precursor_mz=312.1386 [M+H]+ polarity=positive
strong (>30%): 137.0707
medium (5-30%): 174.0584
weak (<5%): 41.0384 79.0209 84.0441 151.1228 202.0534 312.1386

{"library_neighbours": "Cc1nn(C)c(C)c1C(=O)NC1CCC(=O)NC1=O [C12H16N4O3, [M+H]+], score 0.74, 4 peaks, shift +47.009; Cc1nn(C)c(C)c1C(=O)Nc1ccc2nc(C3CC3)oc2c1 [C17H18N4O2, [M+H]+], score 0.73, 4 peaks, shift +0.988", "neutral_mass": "311.1304", "formula": "C14H21N3O3S", "smiles": "C=CCN(C(=O)c1c(C)nn(C)c1C)C1CCS(=O)(=O)C1", "instrument": "Orbitrap ID-X", "collision_energy": "30% (normalized)"}
